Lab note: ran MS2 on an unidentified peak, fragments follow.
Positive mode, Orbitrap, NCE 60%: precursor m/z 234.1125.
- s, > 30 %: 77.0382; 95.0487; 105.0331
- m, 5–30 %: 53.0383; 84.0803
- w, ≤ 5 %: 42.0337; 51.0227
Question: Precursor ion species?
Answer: [M+H]+
Question: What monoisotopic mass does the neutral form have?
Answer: 233.1052
Question: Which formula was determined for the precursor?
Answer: C13H16NO3+
Question: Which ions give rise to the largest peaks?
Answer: 105.0331 C7H5O+; 95.0487 C6H7O+; 77.0382 C6H5+
Question: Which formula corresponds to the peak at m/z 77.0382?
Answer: C6H5+
Question: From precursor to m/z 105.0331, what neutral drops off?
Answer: C6H11NO2
Question: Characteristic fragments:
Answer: 105.0331 = benzoyl; 77.0382 = phenyl
Question: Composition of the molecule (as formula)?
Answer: C13H15NO3
Question: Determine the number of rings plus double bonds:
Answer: 7
Question: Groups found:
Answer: carboxylic acid; amide; benzene ring; pyrrolidine
Question: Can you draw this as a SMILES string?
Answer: CC1(C(=O)O)CCCN1C(=O)c1ccccc1
